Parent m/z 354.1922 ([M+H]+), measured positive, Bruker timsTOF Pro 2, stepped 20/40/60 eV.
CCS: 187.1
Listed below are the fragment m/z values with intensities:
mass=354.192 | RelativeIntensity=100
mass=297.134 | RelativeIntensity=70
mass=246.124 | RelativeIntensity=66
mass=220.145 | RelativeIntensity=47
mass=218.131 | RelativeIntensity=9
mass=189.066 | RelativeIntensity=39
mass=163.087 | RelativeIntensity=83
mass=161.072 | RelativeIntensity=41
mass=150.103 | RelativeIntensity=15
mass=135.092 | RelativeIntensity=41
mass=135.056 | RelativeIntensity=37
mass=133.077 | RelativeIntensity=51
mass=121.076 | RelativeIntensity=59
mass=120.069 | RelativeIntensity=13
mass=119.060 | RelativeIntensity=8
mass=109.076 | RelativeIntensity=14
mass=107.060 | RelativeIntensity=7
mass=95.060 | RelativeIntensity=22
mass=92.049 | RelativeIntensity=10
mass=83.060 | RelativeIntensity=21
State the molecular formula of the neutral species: C19H23N5O2. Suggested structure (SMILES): Cc1ncccc1NC(=O)C1CCC(=O)N(C2CC2)C1c1nccn1C.
